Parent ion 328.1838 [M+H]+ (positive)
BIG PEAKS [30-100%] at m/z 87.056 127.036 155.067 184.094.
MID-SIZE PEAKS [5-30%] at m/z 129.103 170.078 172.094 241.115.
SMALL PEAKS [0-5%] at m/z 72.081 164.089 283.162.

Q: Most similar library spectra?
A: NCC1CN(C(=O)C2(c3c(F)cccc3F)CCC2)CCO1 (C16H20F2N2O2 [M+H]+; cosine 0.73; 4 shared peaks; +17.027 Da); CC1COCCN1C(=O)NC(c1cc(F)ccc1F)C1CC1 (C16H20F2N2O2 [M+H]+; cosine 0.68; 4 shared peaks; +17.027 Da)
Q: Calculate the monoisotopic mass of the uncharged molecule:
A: 327.1758
Q: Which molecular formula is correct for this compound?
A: C16H23F2N3O2
Q: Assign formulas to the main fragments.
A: 241.115 C12H15F2N2O+; 184.094 C10H12F2N+; 172.094 C9H12F2N+; 170.078 C9H10F2N+; 155.067 C9H9F2+; 129.103 C6H13N2O+; 127.036 C7H5F2+; 87.056 C3H7N2O+
Q: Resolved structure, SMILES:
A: CC(Cc1c(F)cccc1F)NC(=O)CN(CC(N)=O)C(C)C
Q: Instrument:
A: Bruker timsTOF Pro 2
Q: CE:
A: 40 eV
Q: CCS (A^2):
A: 175.3
